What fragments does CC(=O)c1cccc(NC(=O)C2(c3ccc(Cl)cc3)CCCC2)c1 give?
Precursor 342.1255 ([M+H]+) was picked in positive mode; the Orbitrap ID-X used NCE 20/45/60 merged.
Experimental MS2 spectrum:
<pre>
(67.054 0.107) [C5H7+]
(91.054 0.024) [C7H7+]
(94.065 0.068) [C6H8N+]
(125.015 1.000) [C7H6Cl+]
(162.055 0.048) [C9H8NO2+]
(179.062 0.659) [C11H12Cl+]
(300.115 0.055) [C18H19ClNO+]
(342.125 0.973) [C20H21ClNO2+]
</pre>
